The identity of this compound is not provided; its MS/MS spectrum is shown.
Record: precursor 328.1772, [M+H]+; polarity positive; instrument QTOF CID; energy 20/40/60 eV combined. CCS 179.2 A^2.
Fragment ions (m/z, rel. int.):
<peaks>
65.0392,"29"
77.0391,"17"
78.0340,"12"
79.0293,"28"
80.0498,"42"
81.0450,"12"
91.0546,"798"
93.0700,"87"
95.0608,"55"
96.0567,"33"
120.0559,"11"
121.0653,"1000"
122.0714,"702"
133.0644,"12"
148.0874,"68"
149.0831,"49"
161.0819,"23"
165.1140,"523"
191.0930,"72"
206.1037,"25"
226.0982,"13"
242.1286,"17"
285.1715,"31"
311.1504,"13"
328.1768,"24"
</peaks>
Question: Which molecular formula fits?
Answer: C17H21N5O2
Question: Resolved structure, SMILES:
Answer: c1ccnc(N2CCN(C(=O)NCc3ccccc3OC)CC2)n1
Question: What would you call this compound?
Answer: N-[(2-methoxyphenyl)methyl]-4-(pyrimidin-2-yl)piperazine-1-carboxamide
